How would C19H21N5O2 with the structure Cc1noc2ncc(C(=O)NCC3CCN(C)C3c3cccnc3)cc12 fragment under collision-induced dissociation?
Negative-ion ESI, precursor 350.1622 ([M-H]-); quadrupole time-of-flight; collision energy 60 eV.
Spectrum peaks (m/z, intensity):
strong (>30%): 89.0144 118.0176 174.0299
medium (5-30%): 91.0062 91.0276 93.0209 118.0682 121.0156 134.0125 174.0336 175.0490
CCS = 192.8
